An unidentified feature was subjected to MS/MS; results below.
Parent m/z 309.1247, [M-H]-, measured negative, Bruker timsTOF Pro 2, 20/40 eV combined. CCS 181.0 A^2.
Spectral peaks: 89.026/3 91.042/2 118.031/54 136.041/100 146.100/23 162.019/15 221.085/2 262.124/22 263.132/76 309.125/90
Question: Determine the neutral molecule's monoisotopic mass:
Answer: 310.1317
Question: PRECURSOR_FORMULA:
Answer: C18H17N2O3-
Question: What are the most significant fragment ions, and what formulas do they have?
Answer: 263.132 C18H17NO-; 262.124 C18H16NO-; 162.019 C8H4NO3-; 136.041 C7H6NO2-; 118.031 C7H4NO-
Question: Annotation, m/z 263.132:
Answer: C18H17NO-
Question: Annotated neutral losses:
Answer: NO2 (a nitro radical) to 263.132
Question: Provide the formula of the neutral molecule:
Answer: C18H18N2O3
Question: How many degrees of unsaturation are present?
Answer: 11
Question: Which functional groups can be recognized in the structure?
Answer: amide; nitro; benzene ring
Question: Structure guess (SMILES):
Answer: O=C(Cc1ccccc1[N+](=O)[O-])Nc1cccc2c1CCCC2
